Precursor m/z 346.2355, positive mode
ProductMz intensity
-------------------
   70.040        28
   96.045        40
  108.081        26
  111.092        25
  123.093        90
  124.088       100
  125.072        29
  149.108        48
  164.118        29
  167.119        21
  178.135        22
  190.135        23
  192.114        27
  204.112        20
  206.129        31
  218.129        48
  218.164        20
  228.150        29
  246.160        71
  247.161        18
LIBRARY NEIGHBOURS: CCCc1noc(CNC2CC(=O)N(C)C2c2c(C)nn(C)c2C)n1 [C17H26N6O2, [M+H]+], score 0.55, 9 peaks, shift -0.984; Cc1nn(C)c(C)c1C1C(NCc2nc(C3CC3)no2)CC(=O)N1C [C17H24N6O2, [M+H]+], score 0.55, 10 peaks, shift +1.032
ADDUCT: [M+H]+
FORMULA: C17H27N7O
FRAGMENTS: 246.160 C14H20N3O+; 218.129 C12H16N3O+; 149.108 C9H13N2+; 124.088 C6H10N3+; 123.093 C7H11N2+
SMILES: c1(C2C(NC(C)CCn3cncn3)CC(=O)N2C)c(C)nn(C)c1C
INSTRUMENT: Bruker timsTOF Pro 2
COLLISION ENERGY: 40 eV
CCS: 183.2
